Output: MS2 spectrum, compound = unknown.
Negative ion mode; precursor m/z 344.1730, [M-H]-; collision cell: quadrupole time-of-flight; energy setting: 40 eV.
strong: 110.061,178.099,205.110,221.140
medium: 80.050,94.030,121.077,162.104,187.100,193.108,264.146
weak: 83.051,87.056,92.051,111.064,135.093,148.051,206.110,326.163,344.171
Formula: C17H23N5O3
Smiles: CN(Cc1ccco1)C(=O)CN1CCCC(c2cc(C(N)=O)[nH]n2)C1
